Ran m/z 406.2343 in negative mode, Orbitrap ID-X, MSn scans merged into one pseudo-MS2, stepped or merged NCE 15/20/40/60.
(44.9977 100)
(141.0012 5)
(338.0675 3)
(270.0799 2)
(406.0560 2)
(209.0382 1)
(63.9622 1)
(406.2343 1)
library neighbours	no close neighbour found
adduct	[M+HCOO]-
formula	C20H31N3O3
precursor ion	C21H32N3O5-
groups	amide, methoxy, urea, benzene ring, piperazine
smiles	c1c(CCCNC(=O)N2CCN(C(=O)C(C)(C)C)CC2)cccc1OC
